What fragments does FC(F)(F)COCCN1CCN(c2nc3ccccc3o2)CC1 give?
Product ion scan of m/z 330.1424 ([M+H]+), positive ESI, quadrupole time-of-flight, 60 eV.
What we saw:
65.039 0.12 / 77.039 0.16 C3H6FO+ / 83.011 0.16 C2H2F3+ / 91.055 0.35 C4H8FO+ / 93.034 0.39 / 106.066 0.16 / 117.058 0.31 / 119.037 0.17 / 120.045 0.41 C7H6NO+ / 127.037 0.35 C4H6F3O+ / 134.048 0.18 C7H6N2O+ / 134.060 0.68 / 135.057 0.39 / 147.056 0.33 / 161.071 1.00 C9H9N2O+
